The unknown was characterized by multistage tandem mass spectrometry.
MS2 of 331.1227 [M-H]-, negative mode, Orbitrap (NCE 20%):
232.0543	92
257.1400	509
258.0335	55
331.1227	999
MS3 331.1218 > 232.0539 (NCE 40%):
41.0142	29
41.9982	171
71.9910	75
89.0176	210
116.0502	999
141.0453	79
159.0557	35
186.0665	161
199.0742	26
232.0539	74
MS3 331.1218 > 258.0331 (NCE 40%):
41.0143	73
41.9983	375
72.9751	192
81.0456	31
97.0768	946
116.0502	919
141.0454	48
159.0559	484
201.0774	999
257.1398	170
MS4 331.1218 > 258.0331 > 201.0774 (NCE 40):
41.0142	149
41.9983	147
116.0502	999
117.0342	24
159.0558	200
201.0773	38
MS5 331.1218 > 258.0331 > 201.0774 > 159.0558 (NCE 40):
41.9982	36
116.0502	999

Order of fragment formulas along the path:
C16H19N4O2S- -(C5H9NO)-> C11H10N3OS-
C16H19N4O2S- -(C4H11N)-> C12H8N3O2S-
1. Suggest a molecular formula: C16H20N4O2S
2. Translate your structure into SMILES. O=c1nc(SCC(=O)NC(C)(C)C)[nH]c(N)c1-c1ccccc1
